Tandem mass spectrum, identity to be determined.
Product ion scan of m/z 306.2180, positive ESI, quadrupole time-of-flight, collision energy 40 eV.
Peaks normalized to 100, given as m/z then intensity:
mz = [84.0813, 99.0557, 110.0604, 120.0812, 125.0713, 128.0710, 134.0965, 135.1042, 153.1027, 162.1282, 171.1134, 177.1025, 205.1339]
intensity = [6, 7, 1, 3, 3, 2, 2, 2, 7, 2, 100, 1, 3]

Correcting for [M+H]+, the parent compound comes out at 306.2180 - 1.0073 = 305.2107 Da.
The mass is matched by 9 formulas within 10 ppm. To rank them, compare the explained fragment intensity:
C17H27N3O2 +1.3 ppm, 100%
C14H28FN3O3 -2.4 ppm, 83%
C14H31N3O2S -9.7 ppm, 83%
C10H27N9S -0.9 ppm, 78%
Chosen: C17H27N3O2. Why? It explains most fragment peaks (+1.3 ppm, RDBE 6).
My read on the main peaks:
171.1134 C8H15N2O2+, loss of C9H13N
153.1027 C8H13N2O+, loss of C9H15NO
99.0557 C4H7N2O+, loss of C13H21NO
84.0813 C5H10N+, loss of C12H18N2O2; tetrahydropyridinium (piperidine type)
Explained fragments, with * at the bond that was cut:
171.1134 *CCNC(=O)N1CCC(O)CC1
153.1027 *CCNC(=O)N1CCC(*)CC1
84.0813 *C1CCN(*)CC1
Answer: C17H27N3O2, C(CNC(=O)N1CCC(O)CC1)N(CC)c1ccccc1C
